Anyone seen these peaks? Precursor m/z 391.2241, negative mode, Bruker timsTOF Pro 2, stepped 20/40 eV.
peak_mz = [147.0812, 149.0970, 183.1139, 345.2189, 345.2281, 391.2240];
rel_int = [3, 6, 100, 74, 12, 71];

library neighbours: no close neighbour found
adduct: [M+HCOO]-
neutral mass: 346.2256
candidate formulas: C20H30N2O3 (+0.7 ppm), C15H30F4N2O2 (+4.5 ppm), C20H33ClF2 (+5.8 ppm), C18H27FN6 (-6.4 ppm); 19 CHNOPSFCl formulas within 10 ppm
formula: C20H30N2O3
smiles: C(C)(O)CC(CNC(=O)NC1CCCC2OCCC12)c1ccccc1
